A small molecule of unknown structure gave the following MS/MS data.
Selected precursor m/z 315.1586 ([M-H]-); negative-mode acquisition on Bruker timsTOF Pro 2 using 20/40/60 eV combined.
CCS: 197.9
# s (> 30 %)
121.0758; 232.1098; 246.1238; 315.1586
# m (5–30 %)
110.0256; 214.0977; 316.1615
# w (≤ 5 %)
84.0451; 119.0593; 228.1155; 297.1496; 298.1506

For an [M-H]- ion, the uncharged species has mass 315.1586 + 1.0073 = 316.1659 Da.
Formula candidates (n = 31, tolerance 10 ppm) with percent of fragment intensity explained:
C15H20N6O2 +3.5 ppm, 94%
C15H28N2OS2 +5.0 ppm, 85%
C10H21ClN10 +6.2 ppm, 89%
C10H20F4N6O +7.6 ppm, 76%
C12H26F2N2O3S +8.4 ppm, 78%
Since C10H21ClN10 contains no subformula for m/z 297.1496, and C15H20N6O2 yields C15H17N6O-, the latter is preferred.
Note: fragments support C15H20N6O2 best. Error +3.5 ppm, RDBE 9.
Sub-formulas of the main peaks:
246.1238 C13H16N3O2-, loss of C2H3N3
232.1098 C12H14N3O2-, loss of C3H5N3
228.1155 C13H14N3O-, loss of C2H5N3O
214.0977 C12H12N3O-, loss of C3H7N3O
121.0758 C7H9N2-, loss of C8H10N4O2
110.0256 C5H4NO2-, loss of C10H15N5
84.0451 C4H6NO-, loss of C11H13N5O
Explained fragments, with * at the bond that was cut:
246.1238 *CC1(O)CCN(C(=O)c2[nH]nc3c2CCCC3)C1
232.1098 *C1(O)CCN(C(=O)c2[nH]nc3c2CCCC3)C1
228.1155 *CC1(*)CCN(C(=O)c2[nH]nc3c2CCCC3)C1
214.0977 *C1(*)CCN(C(=O)c2[nH]nc3c2CCCC3)C1
The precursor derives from 1-(4,5,6,7-tetrahydro-2H-indazole-3-carbonyl)-3-[(1H-1,2,3-triazol-1-yl)methyl]pyrrolidin-3-ol (C15H20N6O2), SMILES N1(C(=O)c2[nH]nc3c2CCCC3)CCC(O)(Cn2ccnn2)C1.
